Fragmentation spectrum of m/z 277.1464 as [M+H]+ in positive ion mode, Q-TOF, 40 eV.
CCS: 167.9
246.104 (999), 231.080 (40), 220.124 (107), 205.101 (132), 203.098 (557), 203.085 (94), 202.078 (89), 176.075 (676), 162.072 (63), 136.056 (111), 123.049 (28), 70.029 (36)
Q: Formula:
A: C14H17FN4O
Q: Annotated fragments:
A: 246.104 C13H13FN3O+; 231.080 C12H10FN3O+; 220.124 C12H15FN3+; 203.098 C12H12FN2+; 202.078 C11H9FN3+; 176.075 C10H9FN2+; 136.056 C8H7FN+; 70.029 C3H4NO+
Q: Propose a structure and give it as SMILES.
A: CNC(=O)NC(C)c1ccc(-n2ccnc2C)c(F)c1
